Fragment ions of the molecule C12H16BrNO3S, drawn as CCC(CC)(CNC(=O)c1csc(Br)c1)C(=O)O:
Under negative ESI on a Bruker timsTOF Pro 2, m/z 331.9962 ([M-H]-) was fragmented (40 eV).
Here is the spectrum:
mass: 78.918,203.913,203.918
Relative: 7,100,13
CCS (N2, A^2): 169.1
